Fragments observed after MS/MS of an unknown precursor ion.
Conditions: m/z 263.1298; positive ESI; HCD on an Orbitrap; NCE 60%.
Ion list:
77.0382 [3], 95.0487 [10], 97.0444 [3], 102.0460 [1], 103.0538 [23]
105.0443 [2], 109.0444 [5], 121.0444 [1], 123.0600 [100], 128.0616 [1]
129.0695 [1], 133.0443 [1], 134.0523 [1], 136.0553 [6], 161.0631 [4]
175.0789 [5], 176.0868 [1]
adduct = [M+H]+
formula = C13H15FN4O
name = N-({1-[(2-fluoro-5-methylphenyl)methyl]-1H-1,2,3-triazol-4-yl}methyl)acetamide
smiles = c1cc(C)cc(Cn2cc(CNC(C)=O)nn2)c1F
